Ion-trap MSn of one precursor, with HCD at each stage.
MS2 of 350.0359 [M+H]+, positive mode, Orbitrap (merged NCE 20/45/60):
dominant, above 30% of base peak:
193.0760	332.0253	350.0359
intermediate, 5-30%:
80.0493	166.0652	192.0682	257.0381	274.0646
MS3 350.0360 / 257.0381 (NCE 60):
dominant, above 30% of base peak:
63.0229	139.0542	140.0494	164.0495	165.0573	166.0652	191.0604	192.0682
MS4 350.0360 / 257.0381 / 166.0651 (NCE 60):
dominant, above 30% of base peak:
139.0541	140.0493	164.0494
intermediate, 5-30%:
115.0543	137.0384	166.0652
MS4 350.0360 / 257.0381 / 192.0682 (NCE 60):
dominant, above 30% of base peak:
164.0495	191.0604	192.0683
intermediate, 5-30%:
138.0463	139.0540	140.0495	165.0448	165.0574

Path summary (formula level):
C15H13ClN3O3S+, minus C2H4ClNO gives C13H9N2O2S+, minus HO2S gives C13H8N2+
{"formula": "C15H12ClN3O3S", "smiles": "O=C(CCl)Nc1cccc(NC2=NS(=O)(=O)c3ccccc32)c1"}
